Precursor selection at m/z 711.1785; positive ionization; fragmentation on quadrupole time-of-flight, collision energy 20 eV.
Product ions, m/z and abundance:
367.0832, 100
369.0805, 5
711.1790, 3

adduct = [2M+Na]+
formula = C15H18ClFN2O4
rdbe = 7
